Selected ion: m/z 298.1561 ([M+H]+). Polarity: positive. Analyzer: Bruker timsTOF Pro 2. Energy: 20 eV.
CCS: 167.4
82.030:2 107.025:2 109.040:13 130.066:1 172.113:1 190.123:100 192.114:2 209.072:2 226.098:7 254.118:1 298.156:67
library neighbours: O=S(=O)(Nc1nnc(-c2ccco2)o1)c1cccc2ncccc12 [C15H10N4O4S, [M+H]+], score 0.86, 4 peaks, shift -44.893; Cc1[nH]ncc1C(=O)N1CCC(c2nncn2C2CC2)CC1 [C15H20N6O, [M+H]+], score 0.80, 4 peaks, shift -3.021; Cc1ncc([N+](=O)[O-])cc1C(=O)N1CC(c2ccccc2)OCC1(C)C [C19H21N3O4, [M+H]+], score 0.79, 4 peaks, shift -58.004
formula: C17H19N3O2
smiles: CC1(C)COC(c2ccccc2)CN1C(=O)c1cncnc1
name: 5,5-dimethyl-2-phenyl-4-(pyrimidine-5-carbonyl)morpholine
